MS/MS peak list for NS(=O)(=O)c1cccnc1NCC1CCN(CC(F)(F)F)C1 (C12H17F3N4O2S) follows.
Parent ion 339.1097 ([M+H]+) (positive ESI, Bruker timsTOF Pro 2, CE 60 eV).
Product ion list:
{"mz_values": [78.0341, 80.0495, 83.0101, 92.0316, 93.0450, 94.0649, 105.0448, 110.0215, 112.0370, 131.0610, 138.0533, 164.0684],
 "intensity_values": [84, 42, 39, 35, 89, 26, 35, 84, 44, 24, 26, 100]}
